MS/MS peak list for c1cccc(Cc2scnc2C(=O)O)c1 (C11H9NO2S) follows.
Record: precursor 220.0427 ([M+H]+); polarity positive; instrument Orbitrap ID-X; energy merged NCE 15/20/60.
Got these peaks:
        mass     Int. [%]
     44.9794            3
    103.0542            9
    130.0652           11
    131.0492           10
    140.0495           12
    147.0264           10
    157.0107            4
    158.0601           22
    169.0523            3
    175.0214            3
    184.0217            3
    201.0245            3
    202.0321          100
    220.0429           10
